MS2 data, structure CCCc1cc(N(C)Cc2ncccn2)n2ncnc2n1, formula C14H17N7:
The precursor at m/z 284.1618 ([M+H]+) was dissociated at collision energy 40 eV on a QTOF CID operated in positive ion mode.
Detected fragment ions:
ProductMz,RA (%),ion
122.059,20,
122.072,26,C6H8N3+
135.068,16,C6H7N4+
136.075,20,
163.086,59,C7H9N5+
163.099,47,C8H11N4+
172.087,19,
173.083,48,C9H9N4+
176.094,30,C8H10N5+
190.109,61,C9H12N5+
204.125,19,C10H14N5+
212.094,55,
242.141,79,
254.117,16,C12H12N7+
255.123,22,C12H13N7+
284.163,100,C14H18N7+
CCS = 165.3
